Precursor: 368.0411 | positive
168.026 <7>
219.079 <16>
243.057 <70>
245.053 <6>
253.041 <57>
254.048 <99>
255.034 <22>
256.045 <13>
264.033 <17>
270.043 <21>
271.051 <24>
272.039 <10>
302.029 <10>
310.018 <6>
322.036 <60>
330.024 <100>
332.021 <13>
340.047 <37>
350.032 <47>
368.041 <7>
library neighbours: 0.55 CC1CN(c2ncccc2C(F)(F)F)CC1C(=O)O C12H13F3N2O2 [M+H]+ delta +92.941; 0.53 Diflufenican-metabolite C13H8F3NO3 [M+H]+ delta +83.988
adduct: [M+H]+
candidate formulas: C16H9ClF3N3O2 (+0.8 ppm), C22H4F3N3 (-5.2 ppm), C11H6FN7O7 (+6.9 ppm), C9H19Cl2N3O6S (-9.1 ppm); 149 CHNOPSFCl formulas within 10 ppm
formula: C16H9ClF3N3O2
fragments: 330.024 C16H7ClF2N3O+, 322.036 C15H8ClF3N3+, 254.048 C14H9ClN3+
smiles: O=C(Nc1cc(Cl)ccc1-c1nc2ccccc2nc1O)C(F)(F)F
name: N-[5-chloro-2-(3-hydroxyquinoxalin-2-yl)phenyl]-2,2,2-trifluoroacetamide
instrument: Bruker timsTOF Pro 2
collision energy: 40 eV
ccs: 174.5
